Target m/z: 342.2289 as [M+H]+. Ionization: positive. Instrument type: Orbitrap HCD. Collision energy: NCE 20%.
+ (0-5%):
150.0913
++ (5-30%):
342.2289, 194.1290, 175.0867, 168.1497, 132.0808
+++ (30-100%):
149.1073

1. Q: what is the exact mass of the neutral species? 341.2216
2. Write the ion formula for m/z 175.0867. C10H11N2O+
3. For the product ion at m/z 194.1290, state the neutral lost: C9H12N2
4. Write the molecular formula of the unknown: C19H27N5O
5. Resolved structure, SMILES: CCc1c(NC(=O)NC2CCCc3cccnc32)cnn1CC(C)C
